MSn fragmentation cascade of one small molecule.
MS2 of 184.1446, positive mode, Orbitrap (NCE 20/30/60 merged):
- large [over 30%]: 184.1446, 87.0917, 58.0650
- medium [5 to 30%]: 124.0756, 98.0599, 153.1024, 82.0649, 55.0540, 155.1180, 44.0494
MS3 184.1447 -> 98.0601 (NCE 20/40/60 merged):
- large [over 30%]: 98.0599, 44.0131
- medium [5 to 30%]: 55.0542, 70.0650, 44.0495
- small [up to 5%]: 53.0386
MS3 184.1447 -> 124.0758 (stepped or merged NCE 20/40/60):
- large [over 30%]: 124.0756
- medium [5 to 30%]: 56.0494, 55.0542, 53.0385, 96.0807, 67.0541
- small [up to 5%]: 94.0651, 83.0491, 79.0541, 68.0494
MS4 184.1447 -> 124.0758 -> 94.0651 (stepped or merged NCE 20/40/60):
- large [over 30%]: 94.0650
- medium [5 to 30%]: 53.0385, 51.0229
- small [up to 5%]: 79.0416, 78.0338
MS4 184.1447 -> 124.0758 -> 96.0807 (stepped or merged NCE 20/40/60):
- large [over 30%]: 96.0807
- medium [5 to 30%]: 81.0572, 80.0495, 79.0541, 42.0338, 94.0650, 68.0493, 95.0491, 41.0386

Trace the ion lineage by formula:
C9H18N3O+ -(C4H10N2)-> C5H8NO+
C9H18N3O+ -(C2H8N2)-> C7H10NO+ -(CH2O)-> C6H8N+
C9H18N3O+ -(C2H8N2)-> C7H10NO+ -(CO)-> C6H10N+
- Which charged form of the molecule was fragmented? [M+H]+
- Molecular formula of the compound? C9H17N3O
- Proposed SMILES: CN1CCNC(=O)C12CCNCC2
